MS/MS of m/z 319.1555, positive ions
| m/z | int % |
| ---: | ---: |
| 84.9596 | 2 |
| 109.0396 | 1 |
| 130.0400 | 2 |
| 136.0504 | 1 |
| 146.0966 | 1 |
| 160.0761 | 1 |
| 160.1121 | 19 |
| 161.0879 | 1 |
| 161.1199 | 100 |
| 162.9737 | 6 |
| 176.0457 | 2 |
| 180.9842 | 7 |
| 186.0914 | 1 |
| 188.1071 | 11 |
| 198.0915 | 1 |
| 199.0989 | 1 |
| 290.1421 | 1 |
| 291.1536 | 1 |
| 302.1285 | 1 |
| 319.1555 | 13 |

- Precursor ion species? [M+H]+
- Monoisotopic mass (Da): 318.1481
- Predicted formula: C19H18N4O
- Which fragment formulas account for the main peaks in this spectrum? 188.1071 C12H14NO+, 161.1199 C11H15N+, 160.1121 C11H14N+
- Structure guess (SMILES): Cc1cc(C)c2c(c1)CCCN2C(=O)c1nnc2ccccc2n1
- Instrument: Orbitrap ID-X
- Collision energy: 30% (normalized)
